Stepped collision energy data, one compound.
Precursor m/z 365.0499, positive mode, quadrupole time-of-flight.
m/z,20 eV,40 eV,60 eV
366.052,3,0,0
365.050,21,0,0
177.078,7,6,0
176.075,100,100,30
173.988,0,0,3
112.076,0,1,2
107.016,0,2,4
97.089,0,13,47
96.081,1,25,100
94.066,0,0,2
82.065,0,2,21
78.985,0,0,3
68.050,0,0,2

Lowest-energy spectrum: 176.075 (C7H14NO2S+) on top. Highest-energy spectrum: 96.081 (C6H10N+) on top.
{"adduct": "[M+H]+", "fragments": "176.075 C7H14NO2S+, 97.089 C6H11N+, 96.081 C6H10N+, 82.065 C5H8N+", "formula": "C14H18Cl2N2O3S", "smiles": "CS(=O)(=O)CCN1CCCC1C(=O)Nc1cc(Cl)cc(Cl)c1"}
